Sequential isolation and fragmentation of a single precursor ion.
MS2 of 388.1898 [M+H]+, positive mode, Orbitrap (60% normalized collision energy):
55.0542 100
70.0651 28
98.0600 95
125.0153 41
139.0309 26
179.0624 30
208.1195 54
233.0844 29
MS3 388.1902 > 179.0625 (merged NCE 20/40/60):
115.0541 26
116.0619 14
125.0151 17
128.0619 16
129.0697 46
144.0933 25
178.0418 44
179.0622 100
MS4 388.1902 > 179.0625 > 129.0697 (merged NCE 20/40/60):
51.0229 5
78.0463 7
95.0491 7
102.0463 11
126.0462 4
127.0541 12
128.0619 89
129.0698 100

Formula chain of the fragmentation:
C20H27ClN5O+ -(C9H15N5O)-> C11H12Cl+ -(CH3Cl)-> C10H9+
FORMULA	C20H26ClN5O
SMILES	Cn1c(C(=O)N2CCCC2)nnc1N1CCC(C)(c2cccc(Cl)c2)CC1
